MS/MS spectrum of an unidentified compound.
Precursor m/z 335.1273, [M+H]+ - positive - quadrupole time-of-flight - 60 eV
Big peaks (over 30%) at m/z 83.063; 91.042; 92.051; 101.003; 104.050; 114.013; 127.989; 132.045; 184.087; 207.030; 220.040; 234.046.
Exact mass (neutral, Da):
334.1197
Report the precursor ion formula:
C16H20ClN4O2+
Assign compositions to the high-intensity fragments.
234.046 C11H9ClN3O+, 184.087 C11H10N3+, 92.051 C6H6N+, 83.063 C4H7N2+
Peak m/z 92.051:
C6H6N+
What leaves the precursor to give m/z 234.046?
C5H11NO
Which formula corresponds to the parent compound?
C16H19ClN4O2
Rings/DBs:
9
Detected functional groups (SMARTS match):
alcohol; tertiary amine; aniline nitrogen; benzene ring; piperazine; aryl chloride
Deduced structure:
O=c1c(Cl)c(N2CCN(CCO)CC2)cnn1-c1ccccc1
